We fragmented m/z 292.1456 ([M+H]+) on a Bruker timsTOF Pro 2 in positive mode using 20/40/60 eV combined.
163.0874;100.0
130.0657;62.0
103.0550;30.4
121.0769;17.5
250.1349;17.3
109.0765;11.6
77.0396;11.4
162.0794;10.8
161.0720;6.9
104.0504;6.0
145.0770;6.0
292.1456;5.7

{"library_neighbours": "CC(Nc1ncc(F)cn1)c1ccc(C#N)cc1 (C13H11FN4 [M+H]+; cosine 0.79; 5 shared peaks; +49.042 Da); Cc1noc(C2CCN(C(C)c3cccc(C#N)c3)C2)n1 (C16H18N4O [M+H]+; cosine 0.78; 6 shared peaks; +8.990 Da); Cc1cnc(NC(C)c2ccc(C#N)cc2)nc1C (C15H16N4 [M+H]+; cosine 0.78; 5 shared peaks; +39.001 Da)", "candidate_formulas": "C7H20ClF2N7O (-0.9 ppm), C12H22ClF4N (+2.2 ppm), C18H17N3O (+4.0 ppm), C13H23FNO3P (-5.6 ppm), C7H19F2N5O5 (+10.0 ppm); 20 CHNOPSFCl formulas within 10 ppm", "formula": "C18H17N3O", "precursor_ion": "C18H18N3O+", "groups": "lactam; aniline nitrogen; nitrile; benzene ring", "smiles": "CC(Nc1ccc2c(c1)NC(=O)CC2)c1cccc(C#N)c1"}
